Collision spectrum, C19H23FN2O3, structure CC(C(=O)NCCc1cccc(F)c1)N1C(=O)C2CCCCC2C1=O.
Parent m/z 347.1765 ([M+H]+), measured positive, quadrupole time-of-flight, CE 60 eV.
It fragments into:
dominant [over 30%]: 81.070; 70.029; 180.103
intermediate [5 to 30%]: 109.065; 109.102; 79.054; 124.113; 67.054; 103.055; 123.060; 152.107; 77.039
CCS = 178.8
